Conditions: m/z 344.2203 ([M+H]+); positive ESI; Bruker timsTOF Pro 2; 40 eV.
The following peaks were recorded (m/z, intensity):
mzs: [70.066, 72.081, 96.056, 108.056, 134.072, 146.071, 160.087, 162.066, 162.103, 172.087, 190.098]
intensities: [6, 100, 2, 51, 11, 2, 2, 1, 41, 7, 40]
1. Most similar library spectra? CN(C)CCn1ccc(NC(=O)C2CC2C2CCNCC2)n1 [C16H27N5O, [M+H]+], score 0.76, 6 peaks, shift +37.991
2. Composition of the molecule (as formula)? C17H25N7O
3. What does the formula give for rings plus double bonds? 9
4. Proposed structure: CN(C)CCn1ccc(NC(=O)C2CCN(c3cnccn3)CC2)n1
